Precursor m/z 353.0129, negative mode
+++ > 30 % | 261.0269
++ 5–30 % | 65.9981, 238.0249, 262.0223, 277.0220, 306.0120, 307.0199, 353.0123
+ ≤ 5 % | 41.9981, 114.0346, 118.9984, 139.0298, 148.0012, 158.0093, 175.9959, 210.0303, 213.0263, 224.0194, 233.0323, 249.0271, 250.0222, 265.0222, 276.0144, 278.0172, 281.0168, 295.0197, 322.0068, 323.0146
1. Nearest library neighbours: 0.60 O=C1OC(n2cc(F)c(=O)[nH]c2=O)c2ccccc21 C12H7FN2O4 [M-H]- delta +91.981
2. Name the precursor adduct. [M-H]-
3. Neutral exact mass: 354.0212
4. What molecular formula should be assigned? C13H5F3N4O5
5. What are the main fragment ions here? 322.0068 C13H3F3N3O4-; 307.0199 C13H4F3N3O3-; 306.0120 C13H3F3N3O3-; 277.0220 C13H4F3N2O2-; 262.0223 C12H3F3N3O-; 261.0269 C13H4F3N2O-; 238.0249 C12H4N3O3-
6. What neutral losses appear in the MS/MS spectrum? NO2 (a nitro radical) to 307.0199
7. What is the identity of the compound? SynuClean-D
8. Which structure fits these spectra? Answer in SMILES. O=[N+]([O-])c1cccc(-c2[nH]c(=O)c(C#N)c(C(F)(F)F)c2[N+](=O)[O-])c1
9. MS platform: Orbitrap ID-X
10. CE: NCE 45%
